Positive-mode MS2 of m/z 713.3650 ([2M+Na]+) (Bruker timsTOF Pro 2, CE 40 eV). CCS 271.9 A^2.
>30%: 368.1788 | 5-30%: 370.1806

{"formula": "C19H27N3OS"}
